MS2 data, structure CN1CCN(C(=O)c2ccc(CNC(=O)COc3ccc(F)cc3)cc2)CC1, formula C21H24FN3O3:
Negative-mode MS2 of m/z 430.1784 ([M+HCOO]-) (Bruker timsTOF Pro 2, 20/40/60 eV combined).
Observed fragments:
91.0188  0.119 C6H3O-, 111.0248  1.000 C6H4FO-, 203.1160  0.208, 326.1595  0.026, 326.1652  0.194, 326.1708  0.194, 326.1794  0.158, 384.1708  0.968 C21H23FN3O3-
